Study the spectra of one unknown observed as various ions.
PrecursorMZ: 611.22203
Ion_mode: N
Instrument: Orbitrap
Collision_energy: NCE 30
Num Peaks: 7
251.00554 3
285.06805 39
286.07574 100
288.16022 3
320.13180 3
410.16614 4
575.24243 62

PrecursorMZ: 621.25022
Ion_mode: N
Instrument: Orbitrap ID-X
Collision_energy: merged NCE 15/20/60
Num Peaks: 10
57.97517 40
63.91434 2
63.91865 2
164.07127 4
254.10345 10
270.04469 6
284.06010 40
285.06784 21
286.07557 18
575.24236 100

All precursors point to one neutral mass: 576.2526 from 611.22203 as [M+Cl]-, 576.2520 from 621.25022 as [M+HCOO]-.
{"formula": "C30H36N6O4S", "fragments": "from the [M+HCOO]- precursor, 575.24236 C30H35N6O4S-; 164.07127 C9H10NO2-", "name": "IL-15-IN-1", "smiles": "C(c1nn(C)c(=O)c2ccccc12)c1nnc(SCCCCCCCC(=O)Nc2cccc(C(=O)OCC)c2)n1C"}
